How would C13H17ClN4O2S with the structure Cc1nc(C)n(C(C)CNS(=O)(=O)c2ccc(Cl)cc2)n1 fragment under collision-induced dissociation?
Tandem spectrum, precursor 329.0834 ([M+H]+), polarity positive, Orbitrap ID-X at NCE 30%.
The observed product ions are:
	98.0710;100 = C4H8N3+
	139.0055;2
	174.9613;36 = C6H4ClO2S+
	232.0193;27 = C9H11ClNO2S+
	329.0828;28 = C13H18ClN4O2S+
